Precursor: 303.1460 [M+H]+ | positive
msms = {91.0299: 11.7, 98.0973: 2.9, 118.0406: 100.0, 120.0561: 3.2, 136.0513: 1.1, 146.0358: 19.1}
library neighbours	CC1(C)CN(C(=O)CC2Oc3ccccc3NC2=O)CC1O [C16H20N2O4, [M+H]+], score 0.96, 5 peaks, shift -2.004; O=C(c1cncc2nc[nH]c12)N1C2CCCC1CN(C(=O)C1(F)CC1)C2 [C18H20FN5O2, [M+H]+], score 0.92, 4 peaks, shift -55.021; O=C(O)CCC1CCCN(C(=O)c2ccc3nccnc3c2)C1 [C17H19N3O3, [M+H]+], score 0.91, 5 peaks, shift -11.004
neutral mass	302.1379
formula	C15H18N4O3
fragments	146.0358 C7H4N3O+, 120.0561 C6H6N3+, 118.0406 C6H4N3+
rdbe	9
smiles	c1cnc2[nH]cnc2c1C(=O)N1CCC(C)CC1C(=O)OC
instrument	Bruker timsTOF Pro 2
collision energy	60 eV
ccs	170.0
